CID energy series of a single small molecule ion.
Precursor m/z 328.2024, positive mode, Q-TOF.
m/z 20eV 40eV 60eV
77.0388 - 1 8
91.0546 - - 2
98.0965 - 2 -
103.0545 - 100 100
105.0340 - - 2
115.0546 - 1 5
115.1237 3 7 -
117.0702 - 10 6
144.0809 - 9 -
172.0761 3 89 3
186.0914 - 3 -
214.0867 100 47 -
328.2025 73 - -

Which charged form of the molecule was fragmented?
[M+H]+
Provide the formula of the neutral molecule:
C19H25N3O2
Which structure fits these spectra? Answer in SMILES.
Cc1nc(CCC(=O)N2CC(C)NC(C)C2)oc1-c1ccccc1
Identify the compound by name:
1-(3,5-dimethylpiperazin-1-yl)-3-(4-methyl-5-phenyl-1,3-oxazol-2-yl)propan-1-one
